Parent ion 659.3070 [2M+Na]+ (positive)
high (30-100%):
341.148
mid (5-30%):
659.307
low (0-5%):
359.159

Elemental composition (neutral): C17H22N2O4. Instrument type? Bruker timsTOF Pro 2. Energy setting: 20 eV. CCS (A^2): 267.6.
